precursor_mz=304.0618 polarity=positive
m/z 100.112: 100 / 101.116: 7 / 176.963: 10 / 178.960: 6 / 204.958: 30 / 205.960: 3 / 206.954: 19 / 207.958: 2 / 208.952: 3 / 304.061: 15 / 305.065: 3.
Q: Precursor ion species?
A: [M+H]+
Q: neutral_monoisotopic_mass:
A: 303.0541
Q: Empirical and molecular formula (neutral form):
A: C12H15Cl2N3O2
Q: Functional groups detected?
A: amide, aryl chloride
Q: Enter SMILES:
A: O=C(Cn1ncc(Cl)c(Cl)c1=O)N1CCCCCC1
Q: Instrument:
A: Bruker timsTOF Pro 2
Q: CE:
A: 20 eV
Q: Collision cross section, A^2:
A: 162.4
